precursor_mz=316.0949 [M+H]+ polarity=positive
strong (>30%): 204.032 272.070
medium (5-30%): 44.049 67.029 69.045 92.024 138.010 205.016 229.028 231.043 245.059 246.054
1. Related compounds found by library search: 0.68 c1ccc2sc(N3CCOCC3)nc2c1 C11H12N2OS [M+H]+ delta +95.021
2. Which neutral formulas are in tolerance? C10H14ClF4N5 (+0.8 ppm), C13H18NO6P (+1.4 ppm), C11H19ClFNO6 (-2.8 ppm), C15H14ClN5O (-3.4 ppm), C11H23FNO2PS2 (-5.0 ppm); 28 CHNOPSFCl formulas within 5 ppm
3. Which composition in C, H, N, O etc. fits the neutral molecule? C15H14ClN5O
4. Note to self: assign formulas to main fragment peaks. 272.070 C13H11ClN5+; 246.054 C11H9ClN5+; 245.059 C12H10ClN4+; 231.043 C11H8ClN4+; 229.028 C11H6ClN4+; 204.032 C10H7ClN3+; 44.049 C2H6N+
5. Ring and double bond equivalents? 11
6. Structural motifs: nitrile, benzene ring, morpholine, pyrimidine, aryl chloride
7. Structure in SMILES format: N#Cc1c(N)nc(N2CCOCC2)nc1-c1ccc(Cl)cc1
8. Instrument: Orbitrap ID-X
9. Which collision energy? 60% (normalized)
